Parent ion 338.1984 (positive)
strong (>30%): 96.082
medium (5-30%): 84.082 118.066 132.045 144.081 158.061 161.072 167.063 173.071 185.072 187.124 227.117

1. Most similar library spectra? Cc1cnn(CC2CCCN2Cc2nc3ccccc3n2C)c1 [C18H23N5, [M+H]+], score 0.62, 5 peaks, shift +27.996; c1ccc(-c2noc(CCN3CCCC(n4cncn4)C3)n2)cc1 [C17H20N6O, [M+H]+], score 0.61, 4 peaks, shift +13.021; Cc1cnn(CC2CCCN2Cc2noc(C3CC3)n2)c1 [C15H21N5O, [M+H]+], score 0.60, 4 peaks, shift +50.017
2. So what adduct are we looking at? [M+H]+
3. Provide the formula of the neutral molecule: C19H23N5O
4. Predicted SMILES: O=C(c1cn(CC2CC2)nn1)N1CC2CCCN2Cc2ccccc21
5. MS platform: Bruker timsTOF Pro 2
6. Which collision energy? 40 eV
7. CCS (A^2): 181.7
